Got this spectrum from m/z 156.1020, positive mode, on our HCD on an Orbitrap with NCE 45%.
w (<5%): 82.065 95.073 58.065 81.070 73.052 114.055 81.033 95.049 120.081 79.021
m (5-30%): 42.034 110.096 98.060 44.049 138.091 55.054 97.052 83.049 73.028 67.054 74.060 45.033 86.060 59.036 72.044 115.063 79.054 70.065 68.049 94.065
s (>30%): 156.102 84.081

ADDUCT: [M+H]+
NEUTRAL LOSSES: H2O (water) to 138.091
FORMULA: C8H13NO2
CLASS: Oxazinanes / Morpholines
GROUPS: alcohol, tertiary amine, piperidine, morpholine, pyrrolidine, epoxide
SMILES: CN1C2CC(O)CC1C1OC12
NAME: Scopine
